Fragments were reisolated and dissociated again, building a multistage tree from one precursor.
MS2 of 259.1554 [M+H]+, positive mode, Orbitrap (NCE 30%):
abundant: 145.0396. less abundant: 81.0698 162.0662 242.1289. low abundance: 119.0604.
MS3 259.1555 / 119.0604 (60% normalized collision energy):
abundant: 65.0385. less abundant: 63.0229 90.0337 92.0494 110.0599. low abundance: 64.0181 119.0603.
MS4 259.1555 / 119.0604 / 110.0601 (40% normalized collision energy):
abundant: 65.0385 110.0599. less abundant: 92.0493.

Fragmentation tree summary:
C14H19N4O+, minus C7H12N2O gives C7H7N2+
FORMULA: C14H18N4O
SMILES: NC1CCC(NC(=O)c2cnn3ccccc23)CC1
